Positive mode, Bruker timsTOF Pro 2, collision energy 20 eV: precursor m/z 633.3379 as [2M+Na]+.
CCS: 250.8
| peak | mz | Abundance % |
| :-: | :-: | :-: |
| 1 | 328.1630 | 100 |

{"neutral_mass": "305.1739", "formula": "C16H23N3O3", "precursor_ion": "C32H46N6NaO6+"}
